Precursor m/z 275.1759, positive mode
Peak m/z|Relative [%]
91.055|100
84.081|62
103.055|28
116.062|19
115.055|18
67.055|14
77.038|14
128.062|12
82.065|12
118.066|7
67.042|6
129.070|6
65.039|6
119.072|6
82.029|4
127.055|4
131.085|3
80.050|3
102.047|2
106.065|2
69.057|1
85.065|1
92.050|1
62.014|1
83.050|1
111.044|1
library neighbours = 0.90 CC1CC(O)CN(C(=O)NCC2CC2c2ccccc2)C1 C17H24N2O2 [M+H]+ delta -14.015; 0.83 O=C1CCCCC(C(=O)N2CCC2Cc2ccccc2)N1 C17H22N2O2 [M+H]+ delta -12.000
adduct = [M+H]+
formula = C16H22N2O2
fragments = 128.062 C10H8+; 116.062 C9H8+; 115.055 C9H7+; 103.055 C8H7+; 91.055 C7H7+; 84.081 C5H10N+; 77.038 C6H5+; 67.055 C5H7+
smiles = O=C(NCC1(c2ccccc2)CC1)N1CCCC(O)C1
instrument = Bruker timsTOF Pro 2
collision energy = 60 eV
ccs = 162.1
